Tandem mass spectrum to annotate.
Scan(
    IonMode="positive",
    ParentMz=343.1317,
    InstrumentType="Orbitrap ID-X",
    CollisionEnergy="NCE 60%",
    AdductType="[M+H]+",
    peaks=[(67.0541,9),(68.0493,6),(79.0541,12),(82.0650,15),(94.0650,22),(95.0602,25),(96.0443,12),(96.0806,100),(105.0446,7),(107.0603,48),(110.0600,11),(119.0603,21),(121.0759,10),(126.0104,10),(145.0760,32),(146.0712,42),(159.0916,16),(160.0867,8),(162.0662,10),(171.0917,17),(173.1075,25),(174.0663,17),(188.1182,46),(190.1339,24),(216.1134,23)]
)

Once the [M+H]+ adduct is accounted for, M = 343.1317 - 1.0073 = 342.1244 Da.
Got 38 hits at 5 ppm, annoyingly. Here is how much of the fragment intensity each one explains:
C17H19N4O2P -0.4 ppm, 100%
C18H19ClN4O -0.9 ppm, 100%
C16H15FN6O2 +1.1 ppm, 98%
C14H20FN4O3P -3.7 ppm, 100%
C15H20ClFN4O2 -4.3 ppm, 100%
Candidates C18H19ClN4O and C17H19N4O2P share identical fragment coverage; final call C18H19ClN4O (-0.9 ppm, RDBE 11).
Working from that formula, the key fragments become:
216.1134 C12H14N3O+, loss of C6H6ClN
190.1339 C11H16N3+, loss of C7H4ClNO
188.1182 C11H14N3+, loss of C7H6ClNO
173.1075 C11H13N2+, loss of C7H7ClN2O
145.0760 C9H9N2+, loss of C9H11ClN2O
107.0603 C6H7N2+, loss of C12H13ClN2O
96.0806 C6H10N+, loss of C12H10ClN3O
95.0602 C5H7N2+, loss of C13H13ClN2O
94.0650 C6H8N+, loss of C12H12ClN3O
Product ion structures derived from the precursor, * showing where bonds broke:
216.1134 *C(=O)N1CCC2CN(c3ccccn3)CC21
190.1339 *N1CCC2CN(c3ccccn3)CC21
188.1182 *N1CCC2CN(c3ccccn3)CC21
173.1075 *CCC1CN(c2ccccn2)CC1*
Taken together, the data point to N-(2-chlorophenyl)-5-(pyridin-2-yl)-octahydropyrrolo[3,4-b]pyrrole-1-carboxamide (C18H19ClN4O; c1cccc(NC(=O)N2CCC3CN(c4ccccn4)CC32)c1Cl).
